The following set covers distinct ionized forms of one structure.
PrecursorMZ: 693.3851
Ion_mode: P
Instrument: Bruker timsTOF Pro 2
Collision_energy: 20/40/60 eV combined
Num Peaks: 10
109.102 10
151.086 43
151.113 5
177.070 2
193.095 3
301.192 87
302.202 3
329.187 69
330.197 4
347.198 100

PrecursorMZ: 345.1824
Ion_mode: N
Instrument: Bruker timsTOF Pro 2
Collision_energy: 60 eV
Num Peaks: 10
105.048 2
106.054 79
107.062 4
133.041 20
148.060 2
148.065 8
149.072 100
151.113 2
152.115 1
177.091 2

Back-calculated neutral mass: 346.1889 from 693.3851 as [2M+H]+; 346.1897 from 345.1824 as [M-H]-.
1. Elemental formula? C19H26N2O4
2. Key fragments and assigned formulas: from the [2M+H]+ precursor, 347.198 C19H27N2O4+, 329.187 C19H25N2O3+, 301.192 C18H25N2O2+, 151.086 C8H11N2O+, 109.102 C8H13+
3. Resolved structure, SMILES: CC(=O)Nc1ccc(NC(=O)C(C)(CC(=O)O)C2CCCCC2)cc1
4. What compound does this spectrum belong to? 3-cyclohexyl-3-[(4-acetamidophenyl)carbamoyl]-3-methylpropanoic acid
